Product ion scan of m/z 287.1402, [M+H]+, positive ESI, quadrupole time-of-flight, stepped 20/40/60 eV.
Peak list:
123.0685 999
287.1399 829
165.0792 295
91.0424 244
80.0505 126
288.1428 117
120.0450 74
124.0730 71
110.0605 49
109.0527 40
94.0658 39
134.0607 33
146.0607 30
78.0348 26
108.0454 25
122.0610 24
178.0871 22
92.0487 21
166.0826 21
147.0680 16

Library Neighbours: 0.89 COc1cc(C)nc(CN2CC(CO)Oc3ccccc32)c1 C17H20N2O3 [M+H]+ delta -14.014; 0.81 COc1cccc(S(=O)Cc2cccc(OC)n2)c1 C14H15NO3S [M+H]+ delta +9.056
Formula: C16H18N2O3
Precursor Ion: C16H19N2O3+
Fragments: 165.0792 C9H11NO2+, 123.0685 C7H9NO+, 91.0424 C6H5N+
Smiles: COc1cc(CN2CC(CO)Oc3ccccc32)ccn1
Name: {4-[(2-methoxypyridin-4-yl)methyl]-3,4-dihydro-2H-1,4-benzoxazin-2-yl}methanol
